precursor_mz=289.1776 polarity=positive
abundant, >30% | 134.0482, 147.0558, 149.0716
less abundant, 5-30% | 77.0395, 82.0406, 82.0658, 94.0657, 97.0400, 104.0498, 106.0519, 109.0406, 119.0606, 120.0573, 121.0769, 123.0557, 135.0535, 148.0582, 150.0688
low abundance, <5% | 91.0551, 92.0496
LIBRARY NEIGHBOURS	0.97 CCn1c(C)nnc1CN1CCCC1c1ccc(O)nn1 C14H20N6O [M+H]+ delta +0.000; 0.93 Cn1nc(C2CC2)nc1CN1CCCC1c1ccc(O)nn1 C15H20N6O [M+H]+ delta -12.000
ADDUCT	[M+H]+
NEUTRAL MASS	288.1699
CANDIDATE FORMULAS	C14H20N6O (+1.6 ppm), C13H24F4O2 (-3.2 ppm), C14H28N2S2 (+3.2 ppm), C8H22F2N6O3 (-6.3 ppm), C16H26F2S (-7.0 ppm); 14 CHNOPSFCl formulas within 10 ppm
FORMULA	C14H20N6O
SMILES	CC(C)n1ncnc1CN1CCCC1c1ccc(O)nn1
INSTRUMENT	Bruker timsTOF Pro 2
COLLISION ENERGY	60 eV
CCS	164.9
